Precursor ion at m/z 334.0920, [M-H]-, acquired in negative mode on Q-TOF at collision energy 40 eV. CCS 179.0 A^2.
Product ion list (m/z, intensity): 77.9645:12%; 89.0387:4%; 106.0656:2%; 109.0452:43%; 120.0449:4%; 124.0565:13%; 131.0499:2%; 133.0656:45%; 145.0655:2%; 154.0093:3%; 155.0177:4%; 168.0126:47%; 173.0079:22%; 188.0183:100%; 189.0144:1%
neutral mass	335.0991
precursor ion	C17H17FNO3S-
fragments	188.0183 C7H7FNO2S-, 173.0079 C7H6FO2S-, 168.0126 C7H6NO2S-, 155.0177 C7H7O2S-, 133.0656 C9H9O-, 109.0452 C7H6F-, 89.0387 C7H5-, 77.9645 NO2S-
formula	C17H18FNO3S
rdbe	9
groups	sulfonamide, benzene ring, aryl fluoride
smiles	Cc1ccc(S(=O)(=O)NCC2CCOc3ccccc32)c(F)c1
